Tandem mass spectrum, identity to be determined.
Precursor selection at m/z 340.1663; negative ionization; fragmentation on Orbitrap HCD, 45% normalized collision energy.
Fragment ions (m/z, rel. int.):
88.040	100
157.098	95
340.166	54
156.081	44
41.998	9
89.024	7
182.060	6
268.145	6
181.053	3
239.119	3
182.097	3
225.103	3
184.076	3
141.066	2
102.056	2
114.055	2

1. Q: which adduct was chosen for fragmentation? [M-H]-
2. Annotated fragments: 182.060 C12H8NO-; 157.098 C7H13N2O2-; 156.081 C11H10N-; 88.040 C3H6NO2-; 41.998 CNO-
3. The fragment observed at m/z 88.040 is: C3H6NO2-
4. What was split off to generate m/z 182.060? C7H14N2O2
5. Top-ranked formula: C19H23N3O3
6. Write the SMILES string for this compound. COCC(=O)N1CCN(C(=O)c2c[nH]cc2Cc2ccccc2)CC1
